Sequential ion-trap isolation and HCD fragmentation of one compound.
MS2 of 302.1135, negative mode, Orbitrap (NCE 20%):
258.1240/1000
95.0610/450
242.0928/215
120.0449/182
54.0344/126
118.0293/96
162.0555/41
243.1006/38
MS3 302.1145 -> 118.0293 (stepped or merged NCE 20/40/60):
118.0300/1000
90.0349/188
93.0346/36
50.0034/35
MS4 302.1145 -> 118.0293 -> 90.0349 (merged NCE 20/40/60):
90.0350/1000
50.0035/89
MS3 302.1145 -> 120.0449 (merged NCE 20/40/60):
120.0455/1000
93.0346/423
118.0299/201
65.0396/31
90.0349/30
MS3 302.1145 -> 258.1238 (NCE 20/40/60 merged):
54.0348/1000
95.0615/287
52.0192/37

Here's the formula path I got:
C15H16N3O4- -(C8H12N2O3)-> C7H4NO- -(CO)-> C6H4N-
C15H16N3O4- -(C8H10N2O3)-> C7H6NO-
C15H16N3O4- -(CO2)-> C14H16N3O2-
Ion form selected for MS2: [M-H]-. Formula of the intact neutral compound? C15H17N3O4. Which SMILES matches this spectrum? COc1ccc(C(NC(=O)c2cc(C)nn2C)C(=O)O)cc1.
